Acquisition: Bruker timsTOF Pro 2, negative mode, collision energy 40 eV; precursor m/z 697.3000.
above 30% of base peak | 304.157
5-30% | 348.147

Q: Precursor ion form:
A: [2M-H]-
Q: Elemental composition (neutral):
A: C19H19N5O2
Q: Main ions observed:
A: 348.147 C19H18N5O2-, 304.157 C18H18N5-
Q: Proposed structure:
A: CCN1CC(=Cc2cnnn2C)c2nc3ccccc3c(C(=O)O)c2C1
